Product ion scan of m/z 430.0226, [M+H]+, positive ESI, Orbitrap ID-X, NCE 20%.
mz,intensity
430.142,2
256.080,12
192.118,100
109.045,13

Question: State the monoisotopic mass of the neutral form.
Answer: 429.0158
Question: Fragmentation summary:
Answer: 256.080 C12H15FNO2S+, 109.045 C7H6F+
Question: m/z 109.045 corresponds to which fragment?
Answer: C7H6F+
Question: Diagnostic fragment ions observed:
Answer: 109.045 = fluorobenzyl
Question: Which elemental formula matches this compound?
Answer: C16H17BrFN3O3S
Question: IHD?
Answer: 9
Question: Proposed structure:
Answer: c1nc(OC2CCCN(S(=O)(=O)Cc3ccc(F)cc3)C2)ncc1Br
